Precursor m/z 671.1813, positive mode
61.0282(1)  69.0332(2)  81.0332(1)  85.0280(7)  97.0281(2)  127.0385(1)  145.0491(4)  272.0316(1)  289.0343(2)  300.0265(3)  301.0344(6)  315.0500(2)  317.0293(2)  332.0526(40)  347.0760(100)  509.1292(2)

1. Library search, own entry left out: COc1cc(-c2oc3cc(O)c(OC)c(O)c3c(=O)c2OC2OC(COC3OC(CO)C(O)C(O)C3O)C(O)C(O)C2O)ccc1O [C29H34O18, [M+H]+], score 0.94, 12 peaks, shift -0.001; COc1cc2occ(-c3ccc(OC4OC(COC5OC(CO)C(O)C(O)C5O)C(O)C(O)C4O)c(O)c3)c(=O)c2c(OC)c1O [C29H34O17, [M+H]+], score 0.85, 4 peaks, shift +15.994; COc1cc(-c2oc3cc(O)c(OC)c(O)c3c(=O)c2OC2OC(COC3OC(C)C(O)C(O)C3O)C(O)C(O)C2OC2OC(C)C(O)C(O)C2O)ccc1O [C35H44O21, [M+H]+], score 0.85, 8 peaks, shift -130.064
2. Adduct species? [M+H]+
3. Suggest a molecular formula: C29H34O18
4. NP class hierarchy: Shikimates and Phenylpropanoids > Flavonoids > Flavonols
5. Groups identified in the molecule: phenol, alcohol, methoxy, glycoside, benzene ring
6. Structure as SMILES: COc1cc(-c2oc3c(OC)c(O)cc(O)c3c(=O)c2OC2OC(CO)C(O)C(O)C2OC2OC(CO)C(O)C(O)C2O)ccc1O
7. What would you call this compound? Limocitrin 3-O-sophoroside
8. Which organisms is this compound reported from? Paeonia tenuifolia
9. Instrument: Orbitrap ID-X, MSn scans merged into one pseudo-MS2
10. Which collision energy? NCE 15/20/40/60 merged
